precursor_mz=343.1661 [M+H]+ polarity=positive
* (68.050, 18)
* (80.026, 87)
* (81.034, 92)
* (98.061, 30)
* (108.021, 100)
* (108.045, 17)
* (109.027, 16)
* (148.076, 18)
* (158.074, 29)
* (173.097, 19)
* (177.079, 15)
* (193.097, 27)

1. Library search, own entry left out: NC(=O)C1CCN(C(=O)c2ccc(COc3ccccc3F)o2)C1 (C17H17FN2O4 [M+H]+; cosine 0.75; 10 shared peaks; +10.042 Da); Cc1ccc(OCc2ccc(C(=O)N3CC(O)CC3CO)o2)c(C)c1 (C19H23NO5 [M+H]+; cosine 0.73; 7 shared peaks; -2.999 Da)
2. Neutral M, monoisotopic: 342.1580
3. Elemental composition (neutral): C19H22N2O4
4. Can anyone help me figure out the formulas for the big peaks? 108.021 C6H4O2+; 81.034 C5H5O+; 80.026 C5H4O+
5. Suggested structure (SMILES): Cc1ccc(OCc2ccc(C(=O)N3CCC(C(N)=O)C3)o2)c(C)c1
6. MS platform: Bruker timsTOF Pro 2
7. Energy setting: 60 eV
8. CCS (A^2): 183.2
